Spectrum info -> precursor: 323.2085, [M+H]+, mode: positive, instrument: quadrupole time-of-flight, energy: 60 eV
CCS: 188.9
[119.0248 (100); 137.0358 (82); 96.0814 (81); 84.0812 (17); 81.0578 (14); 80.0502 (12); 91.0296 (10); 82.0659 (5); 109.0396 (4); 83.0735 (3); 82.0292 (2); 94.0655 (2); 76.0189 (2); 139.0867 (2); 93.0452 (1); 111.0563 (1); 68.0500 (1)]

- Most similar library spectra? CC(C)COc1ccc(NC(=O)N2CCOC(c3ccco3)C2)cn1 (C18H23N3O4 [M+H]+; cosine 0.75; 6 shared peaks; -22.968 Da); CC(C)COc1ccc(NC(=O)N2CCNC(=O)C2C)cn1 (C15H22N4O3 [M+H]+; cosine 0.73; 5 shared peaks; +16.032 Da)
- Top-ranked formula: C16H26N4O3
- Functional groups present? alcohol; tertiary amine; urea; pyridine; pyrrolidine
- Inferred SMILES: CC(C)COc1ccc(NC(=O)NCC2(O)CCN(C)C2)cn1
